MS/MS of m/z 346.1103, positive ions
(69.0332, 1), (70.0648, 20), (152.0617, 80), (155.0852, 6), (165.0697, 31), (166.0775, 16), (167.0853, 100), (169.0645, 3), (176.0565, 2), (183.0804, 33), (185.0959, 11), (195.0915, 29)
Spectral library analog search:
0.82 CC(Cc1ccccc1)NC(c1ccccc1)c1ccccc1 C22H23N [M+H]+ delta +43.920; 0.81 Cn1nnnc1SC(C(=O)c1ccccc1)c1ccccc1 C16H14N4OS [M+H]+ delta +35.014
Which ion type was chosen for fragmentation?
[M+H]+
Write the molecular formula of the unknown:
C18H19NO4S
Molecular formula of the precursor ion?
C18H20NO4S+
Do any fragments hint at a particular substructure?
70.0648 = pyrrolinium (proline/pyrrolidine immonium)
Detected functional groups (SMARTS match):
carboxylic acid; sulfonamide; benzene ring; pyrrolidine
Write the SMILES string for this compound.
S(=O)(=O)(c1ccc(-c2ccc(C)cc2)cc1)N1CCCC1C(=O)O
Instrument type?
Orbitrap ID-X
CE:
NCE 60
